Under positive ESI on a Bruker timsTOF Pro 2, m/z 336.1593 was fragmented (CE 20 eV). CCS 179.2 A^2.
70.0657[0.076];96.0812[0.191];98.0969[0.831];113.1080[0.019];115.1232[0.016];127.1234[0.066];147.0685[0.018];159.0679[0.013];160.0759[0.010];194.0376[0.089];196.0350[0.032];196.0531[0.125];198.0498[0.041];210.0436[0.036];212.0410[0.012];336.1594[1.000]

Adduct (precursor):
[M+H]+
Elemental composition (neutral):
C16H22ClN5O
Key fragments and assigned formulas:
98.0969 C6H12N+; 96.0812 C6H10N+; 70.0657 C4H8N+
Loss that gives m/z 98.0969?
C10H11ClN4O
What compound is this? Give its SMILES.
C(NC1CCN(C)CC1)c1cn(-c2cc(OC)ccc2Cl)nn1
